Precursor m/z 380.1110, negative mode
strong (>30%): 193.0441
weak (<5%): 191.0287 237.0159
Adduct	[M-H]-
Formula	C17H23N3O3S2
Fragments	193.0441 C9H9N2OS-
Smiles	Cc1sc2nc(CSCC(=O)N3CC(C)OC(C)C3)[nH]c(=O)c2c1C
Instrument	Bruker timsTOF Pro 2
Collision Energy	40 eV
Ccs	189.6
